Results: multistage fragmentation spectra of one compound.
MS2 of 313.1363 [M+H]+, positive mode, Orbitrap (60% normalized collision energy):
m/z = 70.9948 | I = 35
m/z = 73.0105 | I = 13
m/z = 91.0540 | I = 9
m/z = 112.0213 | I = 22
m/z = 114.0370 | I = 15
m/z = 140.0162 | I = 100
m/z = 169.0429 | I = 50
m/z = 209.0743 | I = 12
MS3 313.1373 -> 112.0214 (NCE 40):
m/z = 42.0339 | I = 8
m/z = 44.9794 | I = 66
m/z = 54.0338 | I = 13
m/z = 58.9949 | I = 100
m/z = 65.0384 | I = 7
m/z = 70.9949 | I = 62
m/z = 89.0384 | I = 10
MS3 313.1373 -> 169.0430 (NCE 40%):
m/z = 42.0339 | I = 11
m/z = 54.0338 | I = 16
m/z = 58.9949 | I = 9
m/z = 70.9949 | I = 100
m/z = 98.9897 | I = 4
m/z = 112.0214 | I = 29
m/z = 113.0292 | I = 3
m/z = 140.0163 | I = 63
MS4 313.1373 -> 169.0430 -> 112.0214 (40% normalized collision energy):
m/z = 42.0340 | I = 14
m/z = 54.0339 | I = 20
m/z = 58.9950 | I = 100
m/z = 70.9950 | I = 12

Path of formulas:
C18H21N2OS+ -(C13H15NO)-> C5H6NS+
C18H21N2OS+ -(C11H12)-> C7H9N2OS+ -(C2H3NO)-> C5H6NS+
formula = C18H20N2OS
name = 2-(2,4-dimethyl-1,3-thiazole-5-carbonyl)-6-phenyl-2-azaspiro[3.3]heptane
smiles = Cc1nc(C)c(C(=O)N2CC3(CC(c4ccccc4)C3)C2)s1
